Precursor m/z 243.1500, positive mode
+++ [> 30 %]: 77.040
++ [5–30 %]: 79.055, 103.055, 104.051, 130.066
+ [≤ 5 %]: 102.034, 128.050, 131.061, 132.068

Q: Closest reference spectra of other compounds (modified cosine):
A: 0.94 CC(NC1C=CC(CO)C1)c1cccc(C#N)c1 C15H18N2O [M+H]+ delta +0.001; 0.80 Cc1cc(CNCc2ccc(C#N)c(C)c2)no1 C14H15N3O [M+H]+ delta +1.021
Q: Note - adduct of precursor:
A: [M+H]+
Q: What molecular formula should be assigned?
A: C15H18N2O
Q: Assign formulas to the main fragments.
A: 104.051 C7H6N+, 79.055 C6H7+, 77.040 C6H5+
Q: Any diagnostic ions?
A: 77.040 = phenyl
Q: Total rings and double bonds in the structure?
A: 8
Q: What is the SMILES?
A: CC(NC1C=CC(CO)C1)c1ccc(C#N)cc1
Q: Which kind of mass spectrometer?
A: Bruker timsTOF Pro 2
Q: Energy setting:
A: 60 eV
Q: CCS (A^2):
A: 162.1
